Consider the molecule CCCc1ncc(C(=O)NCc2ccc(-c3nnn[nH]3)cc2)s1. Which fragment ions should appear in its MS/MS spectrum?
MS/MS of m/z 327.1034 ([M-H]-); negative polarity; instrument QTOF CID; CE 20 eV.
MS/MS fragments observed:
169.0440 999 C7H9N2OS-, 327.1040 500 C15H15N6OS-,
299.0975 134, 119.0493 23 C8H7O-
